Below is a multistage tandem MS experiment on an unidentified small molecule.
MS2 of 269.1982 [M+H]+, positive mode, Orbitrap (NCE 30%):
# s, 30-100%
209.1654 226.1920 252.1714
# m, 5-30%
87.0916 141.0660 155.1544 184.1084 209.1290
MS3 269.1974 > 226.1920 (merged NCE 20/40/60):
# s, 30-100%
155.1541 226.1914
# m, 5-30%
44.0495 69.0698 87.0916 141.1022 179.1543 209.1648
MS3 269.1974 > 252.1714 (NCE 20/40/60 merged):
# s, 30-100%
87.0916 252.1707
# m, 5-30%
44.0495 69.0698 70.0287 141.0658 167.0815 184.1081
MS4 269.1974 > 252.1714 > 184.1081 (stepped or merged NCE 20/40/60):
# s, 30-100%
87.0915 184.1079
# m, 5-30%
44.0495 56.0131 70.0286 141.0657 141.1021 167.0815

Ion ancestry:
C13H25N4O2+ -(CHNO)-> C12H24N3O+
C13H25N4O2+ -(H3N)-> C13H22N3O2+ -(C5H8)-> C8H14N3O2+
formula	C13H24N4O2
smiles	NC(=O)NCCC(=O)N1CCN(C2CCCC2)CC1
